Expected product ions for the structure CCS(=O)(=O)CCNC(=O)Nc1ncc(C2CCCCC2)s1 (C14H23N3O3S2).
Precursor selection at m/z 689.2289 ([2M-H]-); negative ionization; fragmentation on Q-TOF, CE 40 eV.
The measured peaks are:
[344.1107,100] [C14H22N3O3S2-]  [181.0801,20] [C9H13N2S-]  [224.0868,11] [C10H14N3OS-]  [93.0018,4] [C2H5O2S-]  [250.1021,4] [C12H16N3OS-]
Collision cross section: 269.4
